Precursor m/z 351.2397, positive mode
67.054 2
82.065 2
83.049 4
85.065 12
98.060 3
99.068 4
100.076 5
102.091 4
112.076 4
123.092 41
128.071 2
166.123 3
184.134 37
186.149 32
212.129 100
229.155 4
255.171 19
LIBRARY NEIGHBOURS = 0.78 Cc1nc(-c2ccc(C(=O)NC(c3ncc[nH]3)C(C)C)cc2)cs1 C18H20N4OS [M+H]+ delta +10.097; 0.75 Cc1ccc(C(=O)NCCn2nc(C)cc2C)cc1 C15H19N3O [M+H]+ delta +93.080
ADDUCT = [M+H]+
FORMULA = C18H30N4O3
SMILES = Cc1c(C(C)NC(=O)N(CC2CCCO2)CC2CCCO2)cnn1C
INSTRUMENT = Bruker timsTOF Pro 2
COLLISION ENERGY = 20/40/60 eV combined
CCS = 185.2
